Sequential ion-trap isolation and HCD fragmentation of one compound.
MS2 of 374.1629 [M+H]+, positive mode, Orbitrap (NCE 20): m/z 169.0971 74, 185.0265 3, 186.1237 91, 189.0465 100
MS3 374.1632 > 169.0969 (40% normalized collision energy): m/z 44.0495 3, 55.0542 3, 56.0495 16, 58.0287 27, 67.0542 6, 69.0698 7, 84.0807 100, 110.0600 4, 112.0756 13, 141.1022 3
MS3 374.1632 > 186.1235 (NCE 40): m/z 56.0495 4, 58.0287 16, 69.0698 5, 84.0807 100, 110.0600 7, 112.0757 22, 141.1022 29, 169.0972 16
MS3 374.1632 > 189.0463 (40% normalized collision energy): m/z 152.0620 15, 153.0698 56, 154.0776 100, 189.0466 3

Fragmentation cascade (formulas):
C20H25ClN3O2+ -(C12H12ClN)-> C8H13N2O2+
C20H25ClN3O2+ -(C12H9Cl)-> C8H16N3O2+
C20H25ClN3O2+ -(C8H15N3O2)-> C12H10Cl+
FORMULA: C20H24ClN3O2
SMILES: CNC(=O)C1CCCN(C(=O)NC(C)c2ccc(Cl)c3ccccc23)C1
NAME: N1-[1-(4-chloronaphthalen-1-yl)ethyl]-N3-methylpiperidine-1,3-dicarboxamide
